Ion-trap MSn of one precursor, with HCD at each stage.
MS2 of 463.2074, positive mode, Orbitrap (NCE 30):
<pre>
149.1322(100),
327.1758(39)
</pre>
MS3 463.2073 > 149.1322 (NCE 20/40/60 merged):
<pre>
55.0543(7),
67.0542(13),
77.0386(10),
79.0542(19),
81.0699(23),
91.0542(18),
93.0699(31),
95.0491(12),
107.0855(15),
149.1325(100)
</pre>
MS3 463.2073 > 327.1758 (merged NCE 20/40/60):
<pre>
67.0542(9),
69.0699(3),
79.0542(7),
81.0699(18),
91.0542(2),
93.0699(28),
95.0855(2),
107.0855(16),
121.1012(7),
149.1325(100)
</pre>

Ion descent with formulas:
C24H32FN2O4S+ -(C13H15FN2O4S)-> C11H17+
C24H32FN2O4S+ -(C3H8N2O2S)-> C21H24FO2+
ADDUCT	[M+H]+
FORMULA	C24H31FN2O4S
SMILES	O=C(NS(=O)(=O)N1CCC1)c1cc(C2CC2)c(OCC23CC4CC(CC(C4)C2)C3)cc1F
